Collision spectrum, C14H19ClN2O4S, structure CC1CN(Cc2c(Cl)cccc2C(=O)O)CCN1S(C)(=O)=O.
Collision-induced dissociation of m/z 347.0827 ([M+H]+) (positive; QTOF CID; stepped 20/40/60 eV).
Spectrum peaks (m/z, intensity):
77.039 90 C6H5+
85.077 38
89.039 57 C7H5+
125.016 32 C7H6Cl+
166.990 40 C8H4ClO2+
169.005 808 C8H6ClO2+
182.037 73 C9H9ClNO+
194.037 45 C10H9ClNO+
212.048 510 C10H11ClNO2+
269.106 46 C13H18ClN2O2+
329.072 86 C14H18ClN2O3S+
347.083 999 C14H20ClN2O4S+
Ion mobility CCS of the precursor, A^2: 172.8
